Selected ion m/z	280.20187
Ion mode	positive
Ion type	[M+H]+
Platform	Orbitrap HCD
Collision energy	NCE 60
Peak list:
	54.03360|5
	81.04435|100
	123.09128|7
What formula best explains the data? C15H25N3O2. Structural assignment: CC(C)n1cc(CN2CCCC(CCC(=O)O)C2)cn1.
